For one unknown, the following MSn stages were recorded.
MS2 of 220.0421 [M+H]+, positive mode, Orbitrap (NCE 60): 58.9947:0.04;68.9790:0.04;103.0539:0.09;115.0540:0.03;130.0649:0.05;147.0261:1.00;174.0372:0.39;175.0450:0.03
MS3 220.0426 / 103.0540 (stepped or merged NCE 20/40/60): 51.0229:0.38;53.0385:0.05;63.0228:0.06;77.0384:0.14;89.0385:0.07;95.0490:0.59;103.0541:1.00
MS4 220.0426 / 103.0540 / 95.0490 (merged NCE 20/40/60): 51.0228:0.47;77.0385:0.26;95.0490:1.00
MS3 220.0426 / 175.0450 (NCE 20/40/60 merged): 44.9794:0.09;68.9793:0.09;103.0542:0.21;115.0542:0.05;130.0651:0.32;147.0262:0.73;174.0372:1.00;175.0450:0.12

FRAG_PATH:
C11H10NO2S+, minus CHO2 gives C10H9NS+
- Which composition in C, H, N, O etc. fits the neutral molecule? C11H9NO2S
- SMILES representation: O=C(O)Cc1scnc1-c1ccccc1
